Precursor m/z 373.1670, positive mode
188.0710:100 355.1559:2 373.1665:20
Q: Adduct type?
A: [M+H]+
Q: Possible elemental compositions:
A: C22H20N4O2 (+2.9 ppm), C19H24ClF3N2 (+4.6 ppm), C9H22ClF5N8 (+5.7 ppm), C19H26F2O3S (+7.1 ppm); 82 CHNOPSFCl formulas within 10 ppm
Q: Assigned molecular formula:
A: C22H20N4O2
Q: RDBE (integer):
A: 15
Q: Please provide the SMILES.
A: CC1(C)C(=O)Nc2ccc(C(=O)NCc3ncc(-c4ccccc4)cn3)cc21
Q: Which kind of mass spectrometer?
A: Bruker timsTOF Pro 2
Q: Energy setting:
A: 20 eV
Q: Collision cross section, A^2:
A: 203.2
